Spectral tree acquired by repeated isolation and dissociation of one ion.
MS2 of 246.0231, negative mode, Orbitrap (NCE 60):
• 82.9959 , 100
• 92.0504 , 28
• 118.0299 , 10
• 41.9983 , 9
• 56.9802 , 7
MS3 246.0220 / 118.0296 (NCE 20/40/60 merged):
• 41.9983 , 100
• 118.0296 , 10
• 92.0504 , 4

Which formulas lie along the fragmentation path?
C12H8NO3S-, minus C5H4O2S gives C7H4NO-
adduct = [M-H]-
formula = C12H9NO3S
smiles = O=C(O)c1ccc(NC(=O)c2cccs2)cc1
